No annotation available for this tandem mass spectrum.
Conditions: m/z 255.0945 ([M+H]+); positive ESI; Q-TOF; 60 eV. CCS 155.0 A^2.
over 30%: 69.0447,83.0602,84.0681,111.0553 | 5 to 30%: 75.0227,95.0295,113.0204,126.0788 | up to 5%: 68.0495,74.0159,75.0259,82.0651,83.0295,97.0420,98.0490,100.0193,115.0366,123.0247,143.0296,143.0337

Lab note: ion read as [M+H]+, so M = 255.0945 - 1.0073 = 254.0872 Da.
10 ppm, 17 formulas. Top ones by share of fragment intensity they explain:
C12H12F2N2O2 +2.1 ppm, 98%
C12H15FN2OS -6.6 ppm, 97%
C8H19N2O3PS +7.2 ppm, 94%
Candidate C12H12F2N2O2 preferred (+2.1 ppm, RDBE 7); candidates such as C12H15FN2OS achieve the same coverage only with more heteroatom kinds.
The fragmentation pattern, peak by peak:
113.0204 C6H3F2+, loss of C6H10N2O2
111.0553 C5H7N2O+, loss of C7H6F2O
84.0681 C4H8N2+, loss of C8H5F2O2
83.0602 C4H7N2+, loss of C8H6F2O2
69.0447 C3H5N2+, loss of C9H8F2O2
Explained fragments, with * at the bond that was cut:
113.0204 *c1cc(F)ccc1F
111.0553 *c1nnc(C(C)C)o1
Formula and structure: C12H12F2N2O2; CC(C)c1nnc(COc2cc(F)ccc2F)o1
